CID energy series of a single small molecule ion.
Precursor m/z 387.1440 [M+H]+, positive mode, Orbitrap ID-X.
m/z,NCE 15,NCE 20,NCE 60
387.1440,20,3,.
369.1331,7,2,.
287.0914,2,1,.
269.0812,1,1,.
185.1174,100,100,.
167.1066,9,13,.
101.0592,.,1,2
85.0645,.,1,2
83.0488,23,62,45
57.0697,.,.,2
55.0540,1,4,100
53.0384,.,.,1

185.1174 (C10H17O3+) rules the low-energy spectrum, and 55.0540 (C4H7+) rules the high-energy one.
{"fragments": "185.1174 C10H17O3+, 167.1066 C10H15O2+, 83.0488 C5H7O+, 55.0540 C4H7+", "formula": "C21H22O7", "name": "Ostruthol", "smiles": "CC=C(C)C(=O)OC(COc1c2ccoc2cc2oc(=O)ccc12)C(C)(C)O"}
